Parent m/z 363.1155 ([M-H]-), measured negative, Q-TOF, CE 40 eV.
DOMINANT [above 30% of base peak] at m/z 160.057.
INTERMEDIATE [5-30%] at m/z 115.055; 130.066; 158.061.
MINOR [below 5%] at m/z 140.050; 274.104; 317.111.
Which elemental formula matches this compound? C21H17FN2O3. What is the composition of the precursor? C21H16FN2O3-. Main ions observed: 160.057 C10H7FN-, 158.061 C10H8NO-, 130.066 C9H8N-, 115.055 C9H7-. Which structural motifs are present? carboxylic acid, amide, benzene ring, pyridine, aryl fluoride. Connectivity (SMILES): Cc1cc(C(=O)NC2(C(=O)O)Cc3ccccc3C2)c2ccc(F)cc2n1.
